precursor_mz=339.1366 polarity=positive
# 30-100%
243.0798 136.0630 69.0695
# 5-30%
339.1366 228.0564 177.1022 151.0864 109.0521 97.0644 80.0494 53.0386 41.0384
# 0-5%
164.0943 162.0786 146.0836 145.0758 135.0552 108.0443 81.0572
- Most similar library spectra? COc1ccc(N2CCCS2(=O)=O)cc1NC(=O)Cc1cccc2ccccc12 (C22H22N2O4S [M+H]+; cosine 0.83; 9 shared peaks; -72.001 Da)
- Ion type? [M+H]+
- Candidate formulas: C16H22N2O4S (-2.1 ppm), C16H19F5O2 (-3.5 ppm), C8H21ClF2N6O4 (+3.7 ppm); 34 CHNOPSFCl formulas within 5 ppm
- Candidate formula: C16H22N2O4S
- Peak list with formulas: 243.0798 C10H15N2O3S+; 136.0630 C7H8N2O+; 69.0695 C5H9+
- Report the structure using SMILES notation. C1CCC(C(=O)Nc2cc(N3CCCS3(=O)=O)ccc2OC)C1
- Which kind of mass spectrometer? Orbitrap ID-X, MSn scans merged into one pseudo-MS2
- CE: merged NCE 20/30/40/60
